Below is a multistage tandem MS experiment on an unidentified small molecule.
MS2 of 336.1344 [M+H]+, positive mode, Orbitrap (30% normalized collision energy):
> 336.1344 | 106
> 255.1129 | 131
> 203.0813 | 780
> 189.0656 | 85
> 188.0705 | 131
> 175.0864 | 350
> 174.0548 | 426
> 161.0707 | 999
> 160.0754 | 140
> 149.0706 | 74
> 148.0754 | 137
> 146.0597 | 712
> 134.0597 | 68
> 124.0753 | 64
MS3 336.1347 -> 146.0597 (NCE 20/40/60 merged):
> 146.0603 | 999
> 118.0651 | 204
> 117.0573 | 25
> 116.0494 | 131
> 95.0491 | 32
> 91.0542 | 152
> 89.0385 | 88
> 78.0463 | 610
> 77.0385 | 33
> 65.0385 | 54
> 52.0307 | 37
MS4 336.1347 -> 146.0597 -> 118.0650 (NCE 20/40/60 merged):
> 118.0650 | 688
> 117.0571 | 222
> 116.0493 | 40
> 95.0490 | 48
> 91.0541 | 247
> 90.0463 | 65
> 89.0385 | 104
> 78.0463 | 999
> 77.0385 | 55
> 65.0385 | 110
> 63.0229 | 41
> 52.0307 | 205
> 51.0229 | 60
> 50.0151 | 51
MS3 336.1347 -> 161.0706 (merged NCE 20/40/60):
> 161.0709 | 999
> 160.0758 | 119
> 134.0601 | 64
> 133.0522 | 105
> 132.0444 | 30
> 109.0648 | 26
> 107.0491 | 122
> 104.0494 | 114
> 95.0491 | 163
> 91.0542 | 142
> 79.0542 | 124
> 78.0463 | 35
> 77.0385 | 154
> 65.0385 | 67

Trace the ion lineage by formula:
C19H18N3O3+ -(C10H10N2O2)-> C9H8NO+ -(CO)-> C8H8N+
C19H18N3O3+ -(C10H9NO2)-> C9H9N2O+
Provide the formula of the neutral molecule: C19H17N3O3. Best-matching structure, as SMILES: o1nc(-c2ccccc2OC)cc1CNc1nc2cc(C)ccc2o1.
